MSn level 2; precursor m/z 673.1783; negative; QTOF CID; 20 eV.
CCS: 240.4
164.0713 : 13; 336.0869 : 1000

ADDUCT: [2M-H]-
NEUTRAL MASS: 337.0926
FORMULA: C17H14F3NO3
GROUPS: carboxylic acid; amide; benzene ring; aryl fluoride
SMILES: O=C(Cc1cc(F)c(F)cc1F)NC(Cc1ccccc1)C(=O)O
